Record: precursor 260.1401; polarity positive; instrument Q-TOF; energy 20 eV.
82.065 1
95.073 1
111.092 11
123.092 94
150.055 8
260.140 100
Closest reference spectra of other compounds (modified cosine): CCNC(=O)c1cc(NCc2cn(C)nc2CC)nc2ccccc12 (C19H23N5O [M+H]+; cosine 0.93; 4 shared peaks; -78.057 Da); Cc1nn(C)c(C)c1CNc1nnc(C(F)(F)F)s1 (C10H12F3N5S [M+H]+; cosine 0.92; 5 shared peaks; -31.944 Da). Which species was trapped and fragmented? [M+H]+. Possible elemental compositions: C9H20F3N3S (-0.7 ppm), C11H18FN3O3 (-1.5 ppm), C14H17N3O2 (+2.9 ppm); 12 CHNOPSFCl formulas within 10 ppm. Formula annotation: C14H17N3O2. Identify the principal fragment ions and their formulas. 150.055 C8H8NO2+, 123.092 C7H11N2+, 111.092 C6H11N2+. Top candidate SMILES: Cc1nn(C)c(C)c1CNc1ccc(C(=O)O)cc1.
